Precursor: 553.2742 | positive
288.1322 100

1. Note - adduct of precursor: [2M+Na]+
2. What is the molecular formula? C13H19N3O3
3. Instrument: Bruker timsTOF Pro 2
4. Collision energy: 20 eV
5. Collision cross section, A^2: 231.5
